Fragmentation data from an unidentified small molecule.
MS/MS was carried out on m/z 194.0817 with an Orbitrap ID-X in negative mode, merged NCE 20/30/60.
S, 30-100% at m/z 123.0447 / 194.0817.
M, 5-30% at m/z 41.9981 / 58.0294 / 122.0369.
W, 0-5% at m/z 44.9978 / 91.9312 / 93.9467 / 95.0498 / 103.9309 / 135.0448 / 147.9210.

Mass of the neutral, [M-H]- basis: 194.0817 + 1.0073 = 195.0890 Da
5 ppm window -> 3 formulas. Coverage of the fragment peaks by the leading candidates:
C5H14ClN5O +1.5 ppm, 20%
C8H15F2NS -1.8 ppm, 0%
C10H13NO3 -2.9 ppm, 91%
The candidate C10H13NO3 wins on explained fragment intensity; error -2.9 ppm, RDBE 5.
Fragments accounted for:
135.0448 C8H7O2-, loss of C2H5NO
123.0447 C7H7O2-, loss of C3H5NO
122.0369 C7H6O2-, loss of C3H6NO
58.0294 C2H4NO-, loss of C8H8O2
41.9981 CNO-, loss of C9H12O2; cyanate
Interpreted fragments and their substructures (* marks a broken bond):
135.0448 *CCc1ccc(O)c(O)c1
123.0447 *Cc1ccc(O)c(O)c1
122.0369 *Cc1ccc(O)c(O)c1
58.0294 *NC(C)=O
Natural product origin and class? Alkaloids; Tyrosine alkaloids; Phenylethylamines
These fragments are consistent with N-Acetyldopamine, C10H13NO3 (CC(=O)NCCc1ccc(O)c(O)c1).
